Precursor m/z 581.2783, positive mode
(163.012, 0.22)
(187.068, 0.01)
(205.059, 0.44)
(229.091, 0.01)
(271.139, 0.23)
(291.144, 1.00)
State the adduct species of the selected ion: [2M+H]+
Proposed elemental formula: C12H17F3N4O
Compound: 1-[1-(propan-2-yl)-5-(trifluoromethyl)-1H-pyrazole-4-carbonyl]piperazine
Proposed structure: CC(C)n1ncc(C(=O)N2CCNCC2)c1C(F)(F)F
Instrument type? Bruker timsTOF Pro 2
Collision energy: 20/40/60 eV combined
CCS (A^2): 238.4
